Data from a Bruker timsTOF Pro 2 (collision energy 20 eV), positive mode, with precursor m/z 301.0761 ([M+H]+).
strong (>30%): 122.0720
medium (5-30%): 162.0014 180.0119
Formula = C14H12N4O2S
Smiles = O=C(OCCNc1ncccn1)c1cnc2ccsc2c1
